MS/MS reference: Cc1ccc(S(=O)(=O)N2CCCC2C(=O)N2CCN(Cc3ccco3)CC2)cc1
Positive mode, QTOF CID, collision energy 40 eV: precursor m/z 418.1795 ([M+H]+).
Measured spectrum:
81.034 ... 100 C5H5O+
91.054 ... 14 C7H7+
155.017 ... 28 C7H7O2S+
224.075 ... 37 C11H14NO2S+
226.072 ... 3
